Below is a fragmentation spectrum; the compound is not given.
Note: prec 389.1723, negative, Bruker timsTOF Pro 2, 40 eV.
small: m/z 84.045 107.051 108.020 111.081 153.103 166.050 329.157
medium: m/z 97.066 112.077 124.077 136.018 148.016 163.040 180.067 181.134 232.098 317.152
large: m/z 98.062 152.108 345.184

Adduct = [M-H]-
Formula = C20H26N2O6
Smiles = COc1ccc(C(=O)N2CCC(NC(=O)C3(C(=O)O)CCC3)CC2)c(OC)c1
Name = 1-{[1-(2,4-dimethoxybenzoyl)piperidin-4-yl]carbamoyl}cyclobutane-1-carboxylic acid
